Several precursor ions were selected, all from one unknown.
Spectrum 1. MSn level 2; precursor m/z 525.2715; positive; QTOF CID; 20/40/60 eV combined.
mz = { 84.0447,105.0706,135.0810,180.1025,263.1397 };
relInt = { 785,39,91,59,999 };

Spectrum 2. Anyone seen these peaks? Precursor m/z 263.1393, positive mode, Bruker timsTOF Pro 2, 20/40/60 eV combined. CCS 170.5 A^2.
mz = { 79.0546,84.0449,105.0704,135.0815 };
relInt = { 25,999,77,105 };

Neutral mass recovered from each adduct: 262.1321 from 525.2715 as [2M+H]+; 262.1320 from 263.1393 as [M+H]+.
Formula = C14H18N2O3
Fragments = from the [M+H]+ precursor, 135.0815 C9H11O+, 105.0704 C8H9+, 84.0449 C4H6NO+
Smiles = C1NC(=O)CC1NC(=O)COc1c(C)cccc1C
